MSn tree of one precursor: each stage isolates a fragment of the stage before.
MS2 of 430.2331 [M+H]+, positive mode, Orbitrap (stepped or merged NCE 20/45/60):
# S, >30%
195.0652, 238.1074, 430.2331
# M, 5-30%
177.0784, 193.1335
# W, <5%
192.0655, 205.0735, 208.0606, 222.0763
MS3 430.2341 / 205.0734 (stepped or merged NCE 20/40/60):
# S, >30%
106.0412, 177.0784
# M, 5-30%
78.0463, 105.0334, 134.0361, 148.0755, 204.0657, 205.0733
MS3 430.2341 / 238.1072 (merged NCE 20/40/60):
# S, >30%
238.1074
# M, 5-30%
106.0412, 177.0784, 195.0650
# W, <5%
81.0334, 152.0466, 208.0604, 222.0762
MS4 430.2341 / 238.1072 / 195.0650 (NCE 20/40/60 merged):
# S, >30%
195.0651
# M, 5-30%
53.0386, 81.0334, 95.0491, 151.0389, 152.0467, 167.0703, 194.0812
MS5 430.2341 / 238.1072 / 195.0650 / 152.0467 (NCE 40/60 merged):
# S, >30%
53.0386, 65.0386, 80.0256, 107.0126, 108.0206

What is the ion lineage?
C23H32N3O5+, minus C12H21N2O2 gives C11H11NO3+
C23H32N3O5+, minus C11H16N2O gives C12H16NO4+, minus C2H5N gives C10H11O4+, minus C2H3O gives C8H8O3+
Question: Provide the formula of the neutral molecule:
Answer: C23H31N3O5
Question: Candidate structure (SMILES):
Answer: COc1ccccc1N1CCN(CCNC(=O)c2cc(OC)c(OC)c(OC)c2)CC1
